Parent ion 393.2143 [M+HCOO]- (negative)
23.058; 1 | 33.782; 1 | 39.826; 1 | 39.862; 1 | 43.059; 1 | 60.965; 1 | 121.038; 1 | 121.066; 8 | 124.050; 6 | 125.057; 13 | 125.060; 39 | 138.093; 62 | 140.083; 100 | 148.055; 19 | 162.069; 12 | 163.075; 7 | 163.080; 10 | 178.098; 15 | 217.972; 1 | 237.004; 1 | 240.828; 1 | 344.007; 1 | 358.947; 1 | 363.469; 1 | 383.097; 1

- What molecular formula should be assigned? C18H28N4O3
- Assign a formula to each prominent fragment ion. 140.083 C6H10N3O-, 138.093 C8H12NO-, 125.060 C7H9O2-
- Can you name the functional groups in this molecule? amide; alcohol
- Can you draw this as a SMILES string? Cn1nc(C2CC(O)C(CNC(=O)CC3=CCCCC3)C2)n(C)c1=O
- Instrument: Bruker timsTOF Pro 2
- CE: 60 eV
- CCS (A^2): 199.4
